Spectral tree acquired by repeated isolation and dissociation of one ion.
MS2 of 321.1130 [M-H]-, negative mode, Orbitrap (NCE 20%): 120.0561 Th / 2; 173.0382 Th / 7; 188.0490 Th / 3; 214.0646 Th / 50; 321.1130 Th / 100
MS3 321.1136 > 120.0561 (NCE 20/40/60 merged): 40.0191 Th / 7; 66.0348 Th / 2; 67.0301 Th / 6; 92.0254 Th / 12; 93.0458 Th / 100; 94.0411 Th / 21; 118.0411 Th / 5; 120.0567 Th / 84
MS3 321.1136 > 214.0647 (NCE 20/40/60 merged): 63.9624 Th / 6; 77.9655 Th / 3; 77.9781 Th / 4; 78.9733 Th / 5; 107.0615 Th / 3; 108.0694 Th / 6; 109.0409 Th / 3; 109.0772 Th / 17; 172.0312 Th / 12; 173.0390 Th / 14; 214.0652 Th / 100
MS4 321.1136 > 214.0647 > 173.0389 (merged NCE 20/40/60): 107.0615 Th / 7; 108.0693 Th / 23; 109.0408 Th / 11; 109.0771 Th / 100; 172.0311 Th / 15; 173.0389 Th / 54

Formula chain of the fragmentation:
C13H17N6O2S- -(C7H11N3O2S)-> C6H6N3-
C13H17N6O2S- -(C5H5N3)-> C8H12N3O2S- -(C2H3N)-> C6H9N2O2S-
FORMULA: C13H18N6O2S
SMILES: N(C1CN(c2cnccn2)C1)S(=O)(=O)c1c(C)nn(C)c1C
